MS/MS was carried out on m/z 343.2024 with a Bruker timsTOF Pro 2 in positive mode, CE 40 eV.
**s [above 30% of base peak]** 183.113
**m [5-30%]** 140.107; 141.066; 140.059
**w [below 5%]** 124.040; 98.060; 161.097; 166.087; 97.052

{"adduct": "[M+H]+", "formula": "C20H26N2O3", "smiles": "Cc1nc(CC(C)C)oc1C(=O)NC1CC(C)(C)Oc2ccccc21"}
